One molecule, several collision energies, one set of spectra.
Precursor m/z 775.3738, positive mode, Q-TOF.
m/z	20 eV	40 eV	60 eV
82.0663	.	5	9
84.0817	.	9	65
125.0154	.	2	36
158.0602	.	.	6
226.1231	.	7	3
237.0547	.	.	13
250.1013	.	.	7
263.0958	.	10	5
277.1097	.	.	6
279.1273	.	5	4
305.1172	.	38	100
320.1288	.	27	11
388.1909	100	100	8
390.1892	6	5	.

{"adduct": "[2M+H]+", "formula": "C20H26ClN5O", "smiles": "O=C(c1cn(C2CCNCC2)nn1)N(Cc1ccccc1Cl)C1CCCC1"}
